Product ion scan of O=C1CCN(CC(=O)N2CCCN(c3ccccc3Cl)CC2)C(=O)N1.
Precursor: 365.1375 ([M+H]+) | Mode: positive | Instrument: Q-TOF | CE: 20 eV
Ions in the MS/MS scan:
[127.0505,170; 155.0454,211; 211.1001,931; 365.1380,999]
